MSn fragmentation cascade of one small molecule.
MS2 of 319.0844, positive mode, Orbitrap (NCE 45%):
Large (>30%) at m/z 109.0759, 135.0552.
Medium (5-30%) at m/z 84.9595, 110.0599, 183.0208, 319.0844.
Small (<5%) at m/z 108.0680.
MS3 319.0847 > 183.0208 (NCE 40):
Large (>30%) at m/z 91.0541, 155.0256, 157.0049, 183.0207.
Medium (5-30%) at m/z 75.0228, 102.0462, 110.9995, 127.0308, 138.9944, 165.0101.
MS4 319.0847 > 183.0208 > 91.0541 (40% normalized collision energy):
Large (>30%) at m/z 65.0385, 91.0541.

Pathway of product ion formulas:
C16H16ClN2O3+ -(C7H8N2O)-> C9H8ClO2+ -(C2HClO2)-> C7H7+
Q: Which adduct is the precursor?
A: [M+H]+
Q: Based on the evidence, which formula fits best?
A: C16H15ClN2O3
Q: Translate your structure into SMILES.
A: Cc1ccncc1NC(=O)Cc1cc(Cl)c2c(c1)OCCO2
